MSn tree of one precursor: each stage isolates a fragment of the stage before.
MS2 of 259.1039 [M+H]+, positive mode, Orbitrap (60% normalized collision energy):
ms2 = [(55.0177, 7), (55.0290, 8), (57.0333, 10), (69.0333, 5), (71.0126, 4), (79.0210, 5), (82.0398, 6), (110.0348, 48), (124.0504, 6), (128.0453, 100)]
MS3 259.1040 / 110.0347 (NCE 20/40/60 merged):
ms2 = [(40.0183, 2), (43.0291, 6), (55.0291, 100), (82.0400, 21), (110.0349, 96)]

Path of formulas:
C9H15N4O5+, minus C5H11NO4 gives C4H4N3O+
Formula:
C9H14N4O5
Q: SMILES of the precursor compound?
NC(=O)c1ncn(C2OC(CO)C(O)C2O)c1N
Which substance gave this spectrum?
Acadesine
